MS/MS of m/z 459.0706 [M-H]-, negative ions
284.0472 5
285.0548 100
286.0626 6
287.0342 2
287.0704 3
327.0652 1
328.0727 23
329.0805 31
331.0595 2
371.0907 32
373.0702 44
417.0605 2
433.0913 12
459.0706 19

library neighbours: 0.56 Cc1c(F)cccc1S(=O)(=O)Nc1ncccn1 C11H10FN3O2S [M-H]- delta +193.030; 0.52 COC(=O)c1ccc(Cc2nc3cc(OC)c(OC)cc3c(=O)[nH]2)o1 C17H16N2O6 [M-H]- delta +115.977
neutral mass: 460.0794
candidate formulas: C10H21Cl2F3N8O3S (-1.7 ppm), C20H23Cl2FN2O3S (-2.5 ppm), C25H16O9 (-3.4 ppm), C19H15ClF2N8S (-4.0 ppm); 213 CHNOPSFCl formulas within 5 ppm
formula: C25H16O9
fragments: 373.0702 C22H13O6-, 371.0907 C23H15O5-, 329.0805 C21H13O4-, 328.0727 C21H12O4-
groups: carboxylic acid, ester, lactone, benzene ring
smiles: CC(=O)Oc1ccc2c(c1)Oc1cc(OC(C)=O)ccc1C21OC(=O)c2cc(C(=O)O)ccc21
name: 5-Carboxyfluorescein diacetate
instrument: Orbitrap ID-X
collision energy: NCE 20/30/60 merged
